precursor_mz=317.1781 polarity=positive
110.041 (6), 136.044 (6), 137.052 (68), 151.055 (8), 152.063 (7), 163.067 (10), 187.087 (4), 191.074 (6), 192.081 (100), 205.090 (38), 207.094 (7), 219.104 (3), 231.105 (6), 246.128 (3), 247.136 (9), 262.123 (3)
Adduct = [M+H]+
Neutral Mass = 316.1699
Formula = C17H21FN4O
Precursor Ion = C17H22FN4O+
Fragments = 247.136 C13H16FN4+; 205.090 C10H10FN4+; 191.074 C9H8FN4+
Rdbe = 9
Groups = amide; benzene ring; aryl fluoride
Name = N-(2-fluoro-5-{5H,6H,7H,8H,9H-[1,2,4]triazolo[4,3-a]azepin-3-yl}phenyl)butanamide
Smiles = CCCC(=O)Nc1cc(-c2nnc3n2CCCCC3)ccc1F
Instrument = Bruker timsTOF Pro 2
Collision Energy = 60 eV
Ccs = 179.0
